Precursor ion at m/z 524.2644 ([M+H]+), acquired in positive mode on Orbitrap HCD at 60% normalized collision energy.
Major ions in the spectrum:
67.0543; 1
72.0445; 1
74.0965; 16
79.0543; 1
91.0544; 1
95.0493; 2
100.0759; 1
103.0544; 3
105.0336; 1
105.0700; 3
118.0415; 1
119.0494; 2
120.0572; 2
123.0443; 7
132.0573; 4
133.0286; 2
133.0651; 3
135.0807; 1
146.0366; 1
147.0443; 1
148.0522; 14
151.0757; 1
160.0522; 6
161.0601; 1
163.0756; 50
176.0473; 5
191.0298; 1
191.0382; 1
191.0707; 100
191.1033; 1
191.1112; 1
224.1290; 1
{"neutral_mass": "523.2570", "precursor_ion": "C30H38NO7+", "fragments": "191.0707 C11H11O3+, 176.0473 C10H8O3+, 163.0756 C10H11O2+, 160.0522 C10H8O2+, 148.0522 C9H8O2+, 132.0573 C9H8O+, 123.0443 C7H7O2+, 74.0965 C4H12N+", "formula": "C30H37NO7", "rdbe": "13", "groups": "amide; ketone; methoxy; benzene ring", "smiles": "CCN(CC)C(=O)CC(C)(C(=O)C=Cc1ccc(OC)c(OC)c1)C(=O)C=Cc1ccc(OC)c(OC)c1", "name": "TML-6"}
